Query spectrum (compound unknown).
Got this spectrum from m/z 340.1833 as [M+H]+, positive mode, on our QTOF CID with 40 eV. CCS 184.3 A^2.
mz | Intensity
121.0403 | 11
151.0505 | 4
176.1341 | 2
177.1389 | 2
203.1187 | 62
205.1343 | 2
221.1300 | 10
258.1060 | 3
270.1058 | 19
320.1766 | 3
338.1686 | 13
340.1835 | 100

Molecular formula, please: C17H23F2N3O2
Resolved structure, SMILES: O=C(c1ccc(N2CCCCCC2)nc1)N1CC(F)(F)CC1CO
